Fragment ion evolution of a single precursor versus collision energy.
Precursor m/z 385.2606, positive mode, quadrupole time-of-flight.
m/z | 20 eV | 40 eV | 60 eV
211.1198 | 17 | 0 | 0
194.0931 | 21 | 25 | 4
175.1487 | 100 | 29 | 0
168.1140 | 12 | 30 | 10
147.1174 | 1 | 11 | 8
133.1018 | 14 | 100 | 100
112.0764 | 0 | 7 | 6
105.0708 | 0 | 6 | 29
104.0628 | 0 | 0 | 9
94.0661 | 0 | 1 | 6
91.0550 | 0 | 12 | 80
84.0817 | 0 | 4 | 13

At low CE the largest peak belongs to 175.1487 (C13H19+); by high CE, 133.1018 (C10H13+) is largest.
{"adduct": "[M+H]+", "fragments": "211.1198 C9H15N4O2+; 194.0931 C9H12N3O2+; 175.1487 C13H19+; 168.1140 C8H14N3O+; 147.1174 C11H15+; 133.1018 C10H13+; 105.0708 C8H9+; 91.0550 C7H7+", "formula": "C22H32N4O2", "smiles": "c1cc(CCC)ccc1C(NC(=O)N1CCC(c2nc(C)no2)CC1)C(C)C"}
